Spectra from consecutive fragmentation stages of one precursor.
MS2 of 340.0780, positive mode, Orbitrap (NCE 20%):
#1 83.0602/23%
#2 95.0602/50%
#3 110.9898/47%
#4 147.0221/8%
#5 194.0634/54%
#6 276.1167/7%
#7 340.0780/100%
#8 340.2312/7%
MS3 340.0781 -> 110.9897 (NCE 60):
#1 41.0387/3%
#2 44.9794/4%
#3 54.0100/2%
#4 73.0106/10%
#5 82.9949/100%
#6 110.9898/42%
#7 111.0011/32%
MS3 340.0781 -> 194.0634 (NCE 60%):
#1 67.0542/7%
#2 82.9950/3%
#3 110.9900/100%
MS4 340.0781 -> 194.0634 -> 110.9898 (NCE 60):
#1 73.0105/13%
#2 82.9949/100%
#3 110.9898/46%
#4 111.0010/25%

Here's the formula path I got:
C14H18N3O3S2+ -(C9H15N3O2S)-> C5H3OS+
C14H18N3O3S2+ -(C4H6N2O2S)-> C10H12NOS+ -(C5H9N)-> C5H3OS+
{"adduct": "[M+H]+", "formula": "C14H17N3O3S2", "smiles": "Cn1ccnc1S(=O)(=O)C1CCN(C(=O)c2ccsc2)CC1"}
